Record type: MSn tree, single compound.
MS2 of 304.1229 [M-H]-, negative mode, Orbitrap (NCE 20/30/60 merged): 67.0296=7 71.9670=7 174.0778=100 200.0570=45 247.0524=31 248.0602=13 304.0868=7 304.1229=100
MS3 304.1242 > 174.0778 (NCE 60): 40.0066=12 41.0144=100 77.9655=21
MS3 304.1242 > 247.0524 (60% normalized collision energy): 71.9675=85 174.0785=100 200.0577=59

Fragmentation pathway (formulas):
C14H18N5OS- -(C6H10OS)-> C8H8N5-
C14H18N5OS- -(C4H9)-> C10H9N5OS-
So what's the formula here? C14H19N5OS
Inferred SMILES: Cc1cccc(-c2nc(NC(=O)CSC(C)(C)C)n[nH]2)n1
